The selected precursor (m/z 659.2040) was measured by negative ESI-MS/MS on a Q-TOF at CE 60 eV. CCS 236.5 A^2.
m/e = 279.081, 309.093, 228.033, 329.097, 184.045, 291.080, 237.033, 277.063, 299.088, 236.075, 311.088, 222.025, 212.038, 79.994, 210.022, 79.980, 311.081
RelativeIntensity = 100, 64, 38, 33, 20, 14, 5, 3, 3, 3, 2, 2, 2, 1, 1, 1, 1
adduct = [2M-H]-
formula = C14H19FN2O4S
groups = amide, alcohol, sulfonamide, benzene ring, pyrrolidine
smiles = Cc1cc(S(N)(=O)=O)cc(C(=O)N2CC(F)CC2CO)c1C
